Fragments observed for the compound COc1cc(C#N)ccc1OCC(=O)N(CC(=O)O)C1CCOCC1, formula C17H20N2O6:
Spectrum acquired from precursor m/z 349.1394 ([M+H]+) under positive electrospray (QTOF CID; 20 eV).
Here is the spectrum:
67.0550 (43), 83.0490 (44), 85.0648 (438), 88.0393 (81), 160.0972 (27), 162.0553 (385), 172.0970 (44), 191.0818 (44), 219.0771 (533), 247.0707 (135), 265.0824 (999), 349.1401 (220)
